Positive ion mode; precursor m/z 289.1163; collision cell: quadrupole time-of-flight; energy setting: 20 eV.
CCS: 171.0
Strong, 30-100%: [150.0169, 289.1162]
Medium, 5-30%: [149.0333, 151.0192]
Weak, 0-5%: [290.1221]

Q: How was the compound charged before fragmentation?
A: [M+Na]+
Q: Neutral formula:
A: C13H18N2O4
Q: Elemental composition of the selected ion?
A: C13H18N2NaO4+
Q: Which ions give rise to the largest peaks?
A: 150.0169 C5H5NNaO3+, 149.0333 C5H6N2NaO2+
Q: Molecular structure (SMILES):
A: Cc1ocnc1C(=O)NC1(C(=O)O)CCC(C)CC1
